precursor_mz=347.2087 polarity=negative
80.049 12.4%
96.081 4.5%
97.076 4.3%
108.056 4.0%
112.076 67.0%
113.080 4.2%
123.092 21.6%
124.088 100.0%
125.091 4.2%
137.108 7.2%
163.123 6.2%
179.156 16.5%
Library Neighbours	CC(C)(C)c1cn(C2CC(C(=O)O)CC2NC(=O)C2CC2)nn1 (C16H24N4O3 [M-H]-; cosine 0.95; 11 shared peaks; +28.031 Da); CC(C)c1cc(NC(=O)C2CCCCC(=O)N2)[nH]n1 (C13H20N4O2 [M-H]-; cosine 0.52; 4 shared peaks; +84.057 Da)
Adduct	[M-H]-
Candidate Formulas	C18H28N4O3 (-0.5 ppm), C17H33ClN2O3 (-5.7 ppm), C18H33FO3S (+7.3 ppm); 20 CHNOPSFCl formulas within 10 ppm
Formula	C18H28N4O3
Precursor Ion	C18H27N4O3-
Fragments	137.108 C8H13N2-; 124.088 C6H10N3-; 123.092 C7H11N2-; 112.076 C6H10NO-; 80.049 C5H6N-
Smiles	CC(C)(C)c1cn(C2CC(C(=O)O)CC2NC(=O)C2CCCC2)nn1
Instrument	Bruker timsTOF Pro 2
Collision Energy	60 eV
Ccs	189.2
